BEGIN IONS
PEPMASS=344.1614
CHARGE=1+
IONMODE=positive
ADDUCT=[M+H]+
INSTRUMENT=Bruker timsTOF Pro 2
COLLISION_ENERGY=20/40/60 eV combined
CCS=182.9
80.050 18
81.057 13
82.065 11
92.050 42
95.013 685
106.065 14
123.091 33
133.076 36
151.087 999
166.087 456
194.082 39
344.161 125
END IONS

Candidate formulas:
C18H27ClFNS (+1.3 ppm), C18H21N3O4 (+2.7 ppm), C10H26ClN7O2S (-4.7 ppm), C18H24ClF2NO (+7.8 ppm); 51 CHNOPSFCl formulas within 10 ppm
Molecular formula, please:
C18H21N3O4
Annotate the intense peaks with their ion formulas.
166.087 C9H12NO2+; 151.087 C8H11N2O+; 95.013 C5H3O2+
Neutral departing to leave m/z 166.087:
C9H10N2O2
Molecular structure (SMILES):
Cc1ccc2c(n1)OCCN2C(=O)C(NC(=O)c1ccco1)C(C)C
Proper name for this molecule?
N-(3-methyl-1-{6-methyl-1H,2H,3H-pyrido[2,3-b][1,4]oxazin-1-yl}-1-oxobutan-2-yl)furan-2-carboxamide
